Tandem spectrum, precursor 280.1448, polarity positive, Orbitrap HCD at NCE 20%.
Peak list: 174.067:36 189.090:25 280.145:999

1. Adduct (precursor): [M+H]+
2. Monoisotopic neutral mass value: 279.1372
3. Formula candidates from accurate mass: C17H17N3O (+1.3 ppm), C9H18F5N3O (+1.9 ppm), C14H18FN3O2 (-2.8 ppm), C15H22NO2P (-4.6 ppm); 7 CHNOPSFCl formulas within 5 ppm
4. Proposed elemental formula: C17H17N3O
5. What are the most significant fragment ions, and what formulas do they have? 174.067 C9H8N3O+
6. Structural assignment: CCC(Cc1ccccc1)c1nc(-c2cccnc2)no1
